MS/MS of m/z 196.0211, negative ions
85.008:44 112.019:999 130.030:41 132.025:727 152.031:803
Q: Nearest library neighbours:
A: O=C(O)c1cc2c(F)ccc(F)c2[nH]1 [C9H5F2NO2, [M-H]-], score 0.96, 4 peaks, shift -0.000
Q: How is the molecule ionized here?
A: [M-H]-
Q: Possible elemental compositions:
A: C4H6ClF2N5 (+2.0 ppm), C9H5F2NO2 (-2.3 ppm), C6H12ClNO2S (+3.3 ppm), C5H12NO3PS (+4.2 ppm); 5 CHNOPSFCl formulas within 5 ppm
Q: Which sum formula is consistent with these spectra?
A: C9H5F2NO2
Q: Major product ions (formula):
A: 152.031 C8H4F2N-, 132.025 C8H3FN-, 130.030 C8H4NO-, 112.019 C8H2N-
Q: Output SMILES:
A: O=C(O)c1cc2c(F)c(F)ccc2[nH]1
Q: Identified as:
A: 4,5-DIFLUORO-1H-INDOLE-2-CARBOXYLIC ACID
Q: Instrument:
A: Orbitrap ID-X
Q: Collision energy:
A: NCE 60
